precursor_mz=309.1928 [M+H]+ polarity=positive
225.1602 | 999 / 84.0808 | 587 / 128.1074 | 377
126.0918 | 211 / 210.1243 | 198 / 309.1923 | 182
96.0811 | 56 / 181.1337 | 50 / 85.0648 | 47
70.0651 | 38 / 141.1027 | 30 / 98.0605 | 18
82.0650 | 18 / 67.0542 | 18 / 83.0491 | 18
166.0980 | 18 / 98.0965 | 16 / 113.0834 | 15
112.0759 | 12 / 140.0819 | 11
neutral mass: 308.1848
formula: C15H24N4O3
precursor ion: C15H25N4O3+
diagnostic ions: 70.0651 = pyrrolinium (proline/pyrrolidine immonium)
smiles: Cc1nc(CN(CC(=O)N2CCCC2)CC2CCCO2)no1
instrument: Bruker timsTOF Pro 2
collision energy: stepped 20/40/60 eV
ccs: 174.8
